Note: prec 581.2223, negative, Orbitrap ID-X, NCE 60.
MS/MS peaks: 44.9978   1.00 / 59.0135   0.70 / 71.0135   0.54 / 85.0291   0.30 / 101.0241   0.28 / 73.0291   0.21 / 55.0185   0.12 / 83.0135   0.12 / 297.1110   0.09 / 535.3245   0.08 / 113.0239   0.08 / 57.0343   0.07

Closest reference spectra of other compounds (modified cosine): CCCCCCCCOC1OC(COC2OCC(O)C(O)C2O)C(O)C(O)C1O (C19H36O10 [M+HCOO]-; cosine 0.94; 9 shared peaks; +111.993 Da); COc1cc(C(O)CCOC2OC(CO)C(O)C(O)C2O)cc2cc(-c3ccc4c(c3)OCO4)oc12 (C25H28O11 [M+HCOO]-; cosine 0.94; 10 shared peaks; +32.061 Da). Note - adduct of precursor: [M+HCOO]-. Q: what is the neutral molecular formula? C27H36O11. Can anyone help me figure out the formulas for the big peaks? 101.0241 C4H5O3-; 85.0291 C4H5O2-; 83.0135 C4H3O2-; 73.0291 C3H5O2-; 71.0135 C3H3O2-; 59.0135 C2H3O2-; 55.0185 C3H3O-; 44.9978 CHO2-. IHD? 10. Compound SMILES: c12cc(CCCO)cc(OC)c1OC(c1ccc(OC)c(OC)c1)C2COC1OC(CO)C(O)C(O)C1O.
